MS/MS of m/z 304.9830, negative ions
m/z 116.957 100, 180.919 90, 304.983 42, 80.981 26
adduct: [M-H]-
neutral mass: 305.9900
candidate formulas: C9H3N6O5P (+0.1 ppm), C10H11ClN2O3S2 (+1.0 ppm), C7H3F5N2O6 (-2.8 ppm), C10H6Cl2F2N4O (+5.2 ppm); 79 CHNOPSFCl formulas within 10 ppm
formula: C10H11ClN2O3S2
name: 5-chloro-N-[5-(propan-2-yl)-1,2-oxazol-3-yl]thiophene-2-sulfonamide
smiles: CC(C)c1cc(NS(=O)(=O)c2ccc(Cl)s2)no1
instrument: Bruker timsTOF Pro 2
collision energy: 20/40/60 eV combined
ccs: 165.4
